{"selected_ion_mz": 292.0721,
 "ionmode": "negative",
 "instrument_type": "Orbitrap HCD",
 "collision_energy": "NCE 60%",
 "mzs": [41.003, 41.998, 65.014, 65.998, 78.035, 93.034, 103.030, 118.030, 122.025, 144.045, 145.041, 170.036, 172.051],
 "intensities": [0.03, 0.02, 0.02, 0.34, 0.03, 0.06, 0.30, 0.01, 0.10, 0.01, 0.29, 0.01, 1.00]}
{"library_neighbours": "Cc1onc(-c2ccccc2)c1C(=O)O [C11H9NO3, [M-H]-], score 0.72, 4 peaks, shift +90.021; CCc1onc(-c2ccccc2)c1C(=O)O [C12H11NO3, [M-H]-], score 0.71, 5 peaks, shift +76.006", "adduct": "[M-H]-", "formula": "C16H11N3O3", "fragments": "103.030 C6H3N2-; 78.035 C5H4N-", "class": "Benzopyrans / 1-benzopyrans", "smiles": "O=C(NN=Cc1coc2ccccc2c1=O)c1cccnc1", "name": "STAT5 Inhibitor"}
